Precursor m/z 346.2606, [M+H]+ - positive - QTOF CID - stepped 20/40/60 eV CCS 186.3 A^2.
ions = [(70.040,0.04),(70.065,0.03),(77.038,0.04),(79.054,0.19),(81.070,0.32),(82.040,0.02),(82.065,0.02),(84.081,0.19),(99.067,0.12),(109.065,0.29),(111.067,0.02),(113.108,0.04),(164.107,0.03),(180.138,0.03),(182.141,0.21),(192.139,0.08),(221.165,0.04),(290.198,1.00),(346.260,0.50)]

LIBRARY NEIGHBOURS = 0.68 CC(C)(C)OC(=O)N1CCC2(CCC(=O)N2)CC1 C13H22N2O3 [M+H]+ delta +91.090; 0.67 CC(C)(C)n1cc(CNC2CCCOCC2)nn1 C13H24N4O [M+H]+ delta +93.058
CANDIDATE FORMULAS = C19H31N5O (+1.3 ppm), C16H32FN5O2 (-2.0 ppm), C17H36N3O2P (-3.4 ppm), C18H36ClN3O (-4.0 ppm), C16H35N5OS (-8.4 ppm); 9 CHNOPSFCl formulas within 10 ppm
FORMULA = C19H31N5O
PRECURSOR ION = C19H32N5O+
FRAGMENTS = 290.198 C15H24N5O+, 192.139 C12H18NO+, 182.141 C8H16N5+, 109.065 C7H9O+, 99.067 C3H7N4+, 84.081 C5H10N+, 81.070 C6H9+, 79.054 C6H7+
DIAGNOSTIC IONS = 84.081 = tetrahydropyridinium (piperidine type)
GROUPS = amide; secondary amine; piperidine
SMILES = CC(C)(C)n1ncnc1CNC1CCN(C(=O)C2CC23CCC3)CC1
